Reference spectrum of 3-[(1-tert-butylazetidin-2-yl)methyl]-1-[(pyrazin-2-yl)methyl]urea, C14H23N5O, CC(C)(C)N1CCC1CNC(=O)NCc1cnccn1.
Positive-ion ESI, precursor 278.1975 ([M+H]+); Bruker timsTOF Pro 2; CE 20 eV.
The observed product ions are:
> 86.097	100
> 278.198	85
> 169.134	48
> 193.109	24
> 110.071	21
> 126.128	6
> 113.071	4
> 143.154	4
